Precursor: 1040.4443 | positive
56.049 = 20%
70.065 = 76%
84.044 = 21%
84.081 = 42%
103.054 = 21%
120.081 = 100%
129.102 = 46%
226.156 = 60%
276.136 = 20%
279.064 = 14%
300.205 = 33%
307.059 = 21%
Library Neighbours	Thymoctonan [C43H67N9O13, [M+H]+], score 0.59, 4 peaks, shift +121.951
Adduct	[M+H]+
Formula	C46H65N13O11S2
Precursor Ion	C46H66N13O11S2+
Rdbe	21
Name	Felypressin
Smiles	NCCCCC(NC(=O)C1CCCN1C(=O)C1CSSCC(N)C(=O)NC(Cc2ccccc2)C(=O)NC(Cc2ccccc2)C(=O)NC(CCC(N)=O)C(=O)NC(CC(N)=O)C(=O)N1)C(=O)NCC(N)=O
Instrument	Orbitrap ID-X, MSn scans merged into one pseudo-MS2
Collision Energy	NCE 20/30/40/60 merged
